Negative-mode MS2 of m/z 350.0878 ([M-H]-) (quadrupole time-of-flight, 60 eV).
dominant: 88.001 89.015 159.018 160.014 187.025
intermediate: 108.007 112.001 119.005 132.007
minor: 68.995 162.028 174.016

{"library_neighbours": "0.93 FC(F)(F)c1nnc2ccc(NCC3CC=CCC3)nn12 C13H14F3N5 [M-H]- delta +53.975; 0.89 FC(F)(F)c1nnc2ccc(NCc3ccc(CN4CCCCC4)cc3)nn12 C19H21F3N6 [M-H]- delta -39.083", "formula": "C15H12F3N5O2", "rdbe": "11", "smiles": "COC(=O)c1ccc(CNc2ccc3nnc(C(F)(F)F)n3n2)cc1"}
